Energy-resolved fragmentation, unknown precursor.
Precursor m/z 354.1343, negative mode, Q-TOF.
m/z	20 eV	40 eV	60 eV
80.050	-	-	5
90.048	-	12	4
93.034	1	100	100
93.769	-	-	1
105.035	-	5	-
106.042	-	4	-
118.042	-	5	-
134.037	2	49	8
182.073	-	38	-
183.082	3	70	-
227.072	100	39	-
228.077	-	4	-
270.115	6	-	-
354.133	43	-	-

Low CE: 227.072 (C14H11O3-) most intense. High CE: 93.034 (C6H5O-) most intense.
adduct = [M-H]-
fragments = 227.072 C14H11O3-, 183.082 C13H11O-, 182.073 C13H10O-, 134.037 C8H6O2-, 93.034 C6H5O-, 90.048 C7H6-
formula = C20H21NO5
smiles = O=C(O)CC1CN(C(=O)c2ccc(COc3ccccc3)cc2)CCO1
